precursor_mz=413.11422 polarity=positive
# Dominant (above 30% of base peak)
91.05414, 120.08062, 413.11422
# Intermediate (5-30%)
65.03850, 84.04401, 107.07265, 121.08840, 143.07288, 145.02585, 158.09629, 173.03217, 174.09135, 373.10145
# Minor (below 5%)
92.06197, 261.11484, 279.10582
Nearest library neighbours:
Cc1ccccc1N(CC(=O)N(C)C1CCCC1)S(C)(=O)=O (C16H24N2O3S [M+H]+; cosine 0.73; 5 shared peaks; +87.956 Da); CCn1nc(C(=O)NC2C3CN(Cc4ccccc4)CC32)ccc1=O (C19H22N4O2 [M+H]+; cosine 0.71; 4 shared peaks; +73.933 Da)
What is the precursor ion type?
[M+H]+
Neutral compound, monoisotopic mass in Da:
412.1068
Identify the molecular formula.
C19H19F3N2O3S
Peak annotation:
373.10145 C19H18FN2O3S+; 121.08840 C8H11N+; 120.08062 C8H10N+; 91.05414 C7H7+; 65.03850 C5H5+
SMILES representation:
Cc1ccc(N2CC(CNS(=O)(=O)c3cccc(C(F)(F)F)c3)CC2=O)cc1
Instrument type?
Orbitrap ID-X, MSn scans merged into one pseudo-MS2
Which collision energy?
stepped or merged NCE 20/40/45/60
